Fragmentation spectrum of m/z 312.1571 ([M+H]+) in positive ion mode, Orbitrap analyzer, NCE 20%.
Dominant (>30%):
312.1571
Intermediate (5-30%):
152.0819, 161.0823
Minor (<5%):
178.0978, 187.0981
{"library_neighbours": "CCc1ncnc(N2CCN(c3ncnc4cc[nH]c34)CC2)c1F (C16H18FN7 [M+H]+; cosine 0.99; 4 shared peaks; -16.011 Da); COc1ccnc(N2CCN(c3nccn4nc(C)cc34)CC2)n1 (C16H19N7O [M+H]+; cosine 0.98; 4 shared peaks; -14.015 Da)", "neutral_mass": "311.1495", "candidate_formulas": "C15H17N7O (+1.2 ppm), C12H18FN7O2 (-2.5 ppm), C13H22N5O2P (-4.1 ppm), C14H22ClN5O (-4.7 ppm); 16 CHNOPSFCl formulas within 5 ppm", "formula": "C15H17N7O", "rdbe": "11", "groups": "methoxy, piperazine, pyrazole, pyrimidine", "smiles": "N1(c2ccn3nccc3n2)CCN(c2cc(OC)ncn2)CC1"}
